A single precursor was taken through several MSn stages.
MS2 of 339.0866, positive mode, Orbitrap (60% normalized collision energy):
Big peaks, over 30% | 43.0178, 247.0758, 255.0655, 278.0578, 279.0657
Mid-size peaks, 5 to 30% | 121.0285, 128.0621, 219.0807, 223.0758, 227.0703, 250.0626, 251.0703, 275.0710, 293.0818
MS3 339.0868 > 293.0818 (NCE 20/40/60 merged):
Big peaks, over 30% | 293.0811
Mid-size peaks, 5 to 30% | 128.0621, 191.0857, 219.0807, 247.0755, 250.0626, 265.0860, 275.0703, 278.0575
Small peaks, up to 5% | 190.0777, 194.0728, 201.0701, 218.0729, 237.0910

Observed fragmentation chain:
C19H15O6+ -(CH2O2)-> C18H13O4+
How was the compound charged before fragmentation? [M+H]+. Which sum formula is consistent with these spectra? C19H14O6. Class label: Phenylpropanoids and polyketides / Angucyclines. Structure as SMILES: C1(=O)c2c(O)cccc2C(=O)c2c1c(O)cc1c2C(=O)CC(C)(O)C1. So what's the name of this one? Rabelomycin. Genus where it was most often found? Streptomyces.
